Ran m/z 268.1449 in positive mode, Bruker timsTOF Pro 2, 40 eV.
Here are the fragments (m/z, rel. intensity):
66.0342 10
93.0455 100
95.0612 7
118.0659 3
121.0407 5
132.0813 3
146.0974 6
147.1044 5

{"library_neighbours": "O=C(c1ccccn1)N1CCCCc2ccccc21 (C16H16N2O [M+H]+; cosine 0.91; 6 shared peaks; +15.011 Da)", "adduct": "[M+H]+", "formula": "C16H17N3O", "precursor_ion": "C16H18N3O+", "fragments": "147.1044 C10H13N+, 146.0974 C10H12N+, 95.0612 C5H7N2+, 93.0455 C5H5N2+, 66.0342 C4H4N+", "rdbe": "10", "name": "1-(5-methylpyrazine-2-carbonyl)-2,3,4,5-tetrahydro-1H-1-benzazepine", "smiles": "Cc1cnc(C(=O)N2CCCCc3ccccc32)cn1"}
